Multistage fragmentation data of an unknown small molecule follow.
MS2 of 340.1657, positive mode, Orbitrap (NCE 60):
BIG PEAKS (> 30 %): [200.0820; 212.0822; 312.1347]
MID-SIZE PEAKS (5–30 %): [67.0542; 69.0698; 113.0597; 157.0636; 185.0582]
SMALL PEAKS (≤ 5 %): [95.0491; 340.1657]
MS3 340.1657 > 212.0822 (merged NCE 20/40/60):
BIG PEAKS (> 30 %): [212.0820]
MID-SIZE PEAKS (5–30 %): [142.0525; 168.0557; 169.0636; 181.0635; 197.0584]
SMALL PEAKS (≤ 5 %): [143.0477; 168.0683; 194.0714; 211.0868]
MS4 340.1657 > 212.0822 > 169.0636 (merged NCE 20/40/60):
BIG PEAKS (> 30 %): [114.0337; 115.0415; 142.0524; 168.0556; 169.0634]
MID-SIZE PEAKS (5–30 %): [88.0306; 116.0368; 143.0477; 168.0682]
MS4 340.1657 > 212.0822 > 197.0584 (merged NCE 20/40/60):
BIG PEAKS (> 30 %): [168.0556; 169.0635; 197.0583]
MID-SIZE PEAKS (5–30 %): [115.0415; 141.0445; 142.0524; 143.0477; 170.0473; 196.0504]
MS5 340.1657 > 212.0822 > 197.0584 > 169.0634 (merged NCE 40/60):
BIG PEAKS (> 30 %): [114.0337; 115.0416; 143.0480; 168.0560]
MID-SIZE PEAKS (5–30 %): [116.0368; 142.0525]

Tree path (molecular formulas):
C19H22N3O3+ -(C7H12O2)-> C12H10N3O+ -(C2H3O)-> C10H7N3+
C19H22N3O3+ -(C7H12O2)-> C12H10N3O+ -(CH3)-> C11H7N3O+ -(CO)-> C10H7N3+
Adduct	[M+H]+
Formula	C19H21N3O3
Smiles	CCOC(=O)C1CCN(c2c(C#N)cnc3cc(OC)ccc23)CC1
Name	ethyl 1-(3-cyano-7-methoxyquinolin-4-yl)piperidine-4-carboxylate
